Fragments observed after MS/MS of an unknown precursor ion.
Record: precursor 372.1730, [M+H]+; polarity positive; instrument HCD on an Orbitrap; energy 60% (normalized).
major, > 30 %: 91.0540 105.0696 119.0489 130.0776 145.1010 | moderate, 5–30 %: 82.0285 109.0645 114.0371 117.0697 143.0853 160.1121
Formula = C20H25N3O2S
Groups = amide, urea, benzene ring, pyrrolidine, thiophene
Smiles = CCNC(=O)c1cc(NC(=O)N2CCCC2c2cccc(C)c2)c(C)s1
